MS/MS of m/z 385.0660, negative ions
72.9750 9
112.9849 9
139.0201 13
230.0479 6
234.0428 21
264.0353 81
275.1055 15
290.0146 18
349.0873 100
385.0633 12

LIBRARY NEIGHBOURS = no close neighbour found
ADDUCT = [M+Cl]-
NEUTRAL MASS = 350.0968
CANDIDATE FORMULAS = C16H19ClN4OS (-0.6 ppm), C16H18F4O2S (+0.7 ppm), C11H14ClF3N8 (-4.6 ppm); 55 CHNOPSFCl formulas within 5 ppm
FORMULA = C16H19ClN4OS
FRAGMENTS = 72.9750 C2HOS-
CLASS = Aryl thioethers
SMILES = CCCNC(=O)CSc1cc(NCc2ccc(Cl)cc2)ncn1
INSTRUMENT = Orbitrap ID-X, MSn scans merged into one pseudo-MS2
COLLISION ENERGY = merged NCE 15/20/40/60
